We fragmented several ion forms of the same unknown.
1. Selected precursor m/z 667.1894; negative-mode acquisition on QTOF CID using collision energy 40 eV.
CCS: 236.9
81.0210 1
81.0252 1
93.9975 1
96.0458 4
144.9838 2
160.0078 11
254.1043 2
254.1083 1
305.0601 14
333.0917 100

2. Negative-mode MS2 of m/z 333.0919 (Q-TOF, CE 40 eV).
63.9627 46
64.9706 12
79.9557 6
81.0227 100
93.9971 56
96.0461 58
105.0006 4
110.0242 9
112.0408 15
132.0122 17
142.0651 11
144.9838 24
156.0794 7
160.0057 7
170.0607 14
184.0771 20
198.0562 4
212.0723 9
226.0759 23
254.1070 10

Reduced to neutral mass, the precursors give 334.0983 from 667.1894 as [2M-H]-; 334.0992 from 333.0919 as [M-H]-.
1. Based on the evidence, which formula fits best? C16H18N2O4S
2. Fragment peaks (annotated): from the [2M-H]- precursor, 333.0917 C16H17N2O4S-, 305.0601 C14H13N2O4S-, 160.0078 C5H6NO3S-, 96.0458 C5H6NO-
3. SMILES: C1(NC(=O)c2ccc(S(=O)(=O)NC)o2)(c2ccccc2)CCC1
4. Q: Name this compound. 5-(methylsulfamoyl)-N-(1-phenylcyclobutyl)furan-2-carboxamide
